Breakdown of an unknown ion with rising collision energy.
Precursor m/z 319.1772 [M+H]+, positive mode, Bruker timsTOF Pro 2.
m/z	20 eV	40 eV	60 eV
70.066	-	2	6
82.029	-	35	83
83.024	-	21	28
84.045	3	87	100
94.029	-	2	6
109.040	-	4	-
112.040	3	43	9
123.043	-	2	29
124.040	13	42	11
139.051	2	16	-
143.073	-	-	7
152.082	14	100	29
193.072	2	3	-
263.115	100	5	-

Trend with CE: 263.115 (C12H15N4O3+) dominant early, 84.045 (C4H6NO+) dominant late.
Q: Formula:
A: C16H22N4O3
Q: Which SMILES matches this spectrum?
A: CCCc1nc(-c2noc(C3CC(=O)N(C(C)(C)C)C3)n2)co1
